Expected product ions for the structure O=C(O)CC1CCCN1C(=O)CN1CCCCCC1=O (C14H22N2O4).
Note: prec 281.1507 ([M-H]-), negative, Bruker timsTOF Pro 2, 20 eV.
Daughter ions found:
Mass = 128.072, 141.103, 169.099, 237.161, 281.151
Abund = 0.10, 0.04, 0.06, 1.00, 0.31
Ion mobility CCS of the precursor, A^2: 170.2
